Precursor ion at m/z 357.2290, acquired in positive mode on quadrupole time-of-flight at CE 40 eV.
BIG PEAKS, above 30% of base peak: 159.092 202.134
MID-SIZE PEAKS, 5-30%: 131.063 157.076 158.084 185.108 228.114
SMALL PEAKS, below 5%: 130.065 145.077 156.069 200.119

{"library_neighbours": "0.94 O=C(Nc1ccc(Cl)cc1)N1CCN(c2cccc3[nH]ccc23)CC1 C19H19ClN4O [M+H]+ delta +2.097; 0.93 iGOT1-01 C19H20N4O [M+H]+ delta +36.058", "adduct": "[M+H]+", "neutral_mass": "356.2212", "formula": "C20H28N4O2", "fragments": "228.114 C13H14N3O+; 202.134 C12H16N3+; 185.108 C12H13N2+; 159.092 C10H11N2+; 158.084 C10H10N2+; 157.076 C10H9N2+; 156.069 C10H8N2+; 130.065 C9H8N+", "smiles": "O=C(NCCC1CCCOC1)N1CCN(c2cccc3[nH]ccc23)CC1"}
